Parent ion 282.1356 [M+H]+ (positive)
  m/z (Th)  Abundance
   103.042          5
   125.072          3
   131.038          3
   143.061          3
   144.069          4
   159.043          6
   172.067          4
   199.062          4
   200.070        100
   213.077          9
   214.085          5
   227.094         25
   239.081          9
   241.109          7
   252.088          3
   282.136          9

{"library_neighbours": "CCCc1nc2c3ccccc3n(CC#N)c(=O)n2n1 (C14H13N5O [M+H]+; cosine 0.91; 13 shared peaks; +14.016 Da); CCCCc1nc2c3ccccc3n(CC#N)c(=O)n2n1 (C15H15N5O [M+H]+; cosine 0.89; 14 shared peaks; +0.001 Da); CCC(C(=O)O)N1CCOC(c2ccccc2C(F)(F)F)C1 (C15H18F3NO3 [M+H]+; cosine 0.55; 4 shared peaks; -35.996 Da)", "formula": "C15H15N5O", "precursor_ion": "C15H16N5O+", "smiles": "CC(C)Cc1nc2c3ccccc3n(CC#N)c(=O)n2n1", "instrument": "Bruker timsTOF Pro 2", "collision_energy": "40 eV", "ccs": "169.3"}
